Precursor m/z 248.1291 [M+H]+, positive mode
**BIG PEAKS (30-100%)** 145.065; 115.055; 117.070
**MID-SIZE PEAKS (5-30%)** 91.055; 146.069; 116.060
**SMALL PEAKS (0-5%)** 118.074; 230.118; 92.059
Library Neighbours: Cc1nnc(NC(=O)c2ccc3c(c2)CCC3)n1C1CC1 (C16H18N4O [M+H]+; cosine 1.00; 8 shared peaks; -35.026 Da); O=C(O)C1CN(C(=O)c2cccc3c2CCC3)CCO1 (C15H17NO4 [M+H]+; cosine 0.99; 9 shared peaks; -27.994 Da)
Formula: C14H17NO3
Fragments: 145.065 C10H9O+, 117.070 C9H9+, 115.055 C9H7+
Smiles: C(C)(CNC(=O)c1cccc2c1CCC2)C(=O)O
Instrument: Bruker timsTOF Pro 2
Collision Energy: 20/40/60 eV combined
